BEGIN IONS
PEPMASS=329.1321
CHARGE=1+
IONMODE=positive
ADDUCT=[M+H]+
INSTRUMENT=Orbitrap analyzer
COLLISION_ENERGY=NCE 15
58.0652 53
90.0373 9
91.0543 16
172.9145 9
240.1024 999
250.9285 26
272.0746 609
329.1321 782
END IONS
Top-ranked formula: C18H20N2O2S
Any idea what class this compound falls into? Benzoquinolines
Translate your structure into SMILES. COc1ccc2nc3ccc(OC)cc3c(SCCCN)c2c1
